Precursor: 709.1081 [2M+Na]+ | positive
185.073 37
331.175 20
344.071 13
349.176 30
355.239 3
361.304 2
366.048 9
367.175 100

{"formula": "C14H12F3N3O2S", "rdbe": "9", "instrument": "Bruker timsTOF Pro 2", "collision_energy": "stepped 20/40/60 eV", "ccs": "253.3"}
